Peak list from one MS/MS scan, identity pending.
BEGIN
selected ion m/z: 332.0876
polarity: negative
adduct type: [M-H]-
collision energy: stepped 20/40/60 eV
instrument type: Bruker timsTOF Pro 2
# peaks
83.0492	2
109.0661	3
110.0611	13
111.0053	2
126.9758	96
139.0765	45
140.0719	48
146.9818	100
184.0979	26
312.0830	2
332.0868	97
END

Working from [M-H]-: M = 332.0876 + 1.0073 = 333.0949 Da.
Elemental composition C15H18ClF2NO3 (+1.6 ppm, RDBE 6), picked from 72 formulas within 10 ppm.
Given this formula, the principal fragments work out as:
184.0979 C9H14NO3-, loss of C6H3ClF2
146.9818 C6H2ClF2-, loss of C9H15NO3
140.0719 C7H10NO2-, loss of C8H7ClF2O
139.0765 C8H11O2-, loss of C7H6ClF2NO
126.9758 C6HClF-, loss of C9H16FNO3
110.0611 C6H8NO-, loss of C9H9ClF2O2
Product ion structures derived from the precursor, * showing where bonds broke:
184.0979 *C(=O)NC(CCO)C1CCOCC1
146.9818 *c1cc(F)c(Cl)cc1F
140.0719 *C(=O)NC(*)C1CCOCC1
110.0611 *NC(*)C1CCOCC1
Hence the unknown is O=C(NC(CCO)C1CCOCC1)c1cc(F)c(Cl)cc1F, corresponding to C15H18ClF2NO3.
